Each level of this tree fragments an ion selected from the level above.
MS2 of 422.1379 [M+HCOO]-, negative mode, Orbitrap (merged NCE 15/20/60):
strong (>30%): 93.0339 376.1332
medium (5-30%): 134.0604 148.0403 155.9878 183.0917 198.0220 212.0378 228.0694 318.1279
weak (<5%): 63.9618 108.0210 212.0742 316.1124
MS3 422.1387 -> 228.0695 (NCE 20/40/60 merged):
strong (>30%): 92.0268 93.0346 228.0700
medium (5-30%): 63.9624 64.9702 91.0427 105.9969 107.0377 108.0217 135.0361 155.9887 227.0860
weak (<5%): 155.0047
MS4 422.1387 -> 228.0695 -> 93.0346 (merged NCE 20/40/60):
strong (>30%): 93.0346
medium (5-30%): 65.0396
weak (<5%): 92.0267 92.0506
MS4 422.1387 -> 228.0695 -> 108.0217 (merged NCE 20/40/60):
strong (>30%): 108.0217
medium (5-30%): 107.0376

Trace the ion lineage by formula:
C19H24N3O6S- -(C9H10N2O3)-> C10H14NO3S- -(C4H9NO2S)-> C6H5O-
- What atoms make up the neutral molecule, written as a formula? C18H23N3O4S
- What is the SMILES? CCC(C)NS(=O)(=O)c1ccc(OCC(=O)NCc2ccncc2)cc1
- Give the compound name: 2-[4-(butan-2-ylsulfamoyl)phenoxy]-N-(pyridin-4-ylmethyl)acetamide
